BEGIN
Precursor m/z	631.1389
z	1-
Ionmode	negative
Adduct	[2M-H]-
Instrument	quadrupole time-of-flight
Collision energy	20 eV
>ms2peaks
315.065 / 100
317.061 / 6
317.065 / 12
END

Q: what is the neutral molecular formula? C15H13ClN4O2.
